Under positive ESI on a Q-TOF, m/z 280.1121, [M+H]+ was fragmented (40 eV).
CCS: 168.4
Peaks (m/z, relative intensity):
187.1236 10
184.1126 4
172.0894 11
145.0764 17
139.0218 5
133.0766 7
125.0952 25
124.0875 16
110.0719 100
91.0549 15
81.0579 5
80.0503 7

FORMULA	C13H17N3O2S
SMILES	Cc1ccc(S(=O)(=O)Nc2cc(C(C)C)n[nH]2)cc1
